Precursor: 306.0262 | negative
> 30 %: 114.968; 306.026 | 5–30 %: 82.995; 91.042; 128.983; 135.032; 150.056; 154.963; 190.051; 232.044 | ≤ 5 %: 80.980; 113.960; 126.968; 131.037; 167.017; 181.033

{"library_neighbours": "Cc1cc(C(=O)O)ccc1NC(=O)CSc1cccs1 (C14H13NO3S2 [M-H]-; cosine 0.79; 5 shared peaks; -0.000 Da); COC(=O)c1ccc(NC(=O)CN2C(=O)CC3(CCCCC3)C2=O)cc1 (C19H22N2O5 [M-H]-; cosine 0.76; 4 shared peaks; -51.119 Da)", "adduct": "[M-H]-", "formula": "C14H13NO3S2", "smiles": "COC(=O)c1ccc(NC(=O)CSc2cccs2)cc1", "instrument": "Bruker timsTOF Pro 2", "collision_energy": "stepped 20/40/60 eV", "ccs": "194.1"}
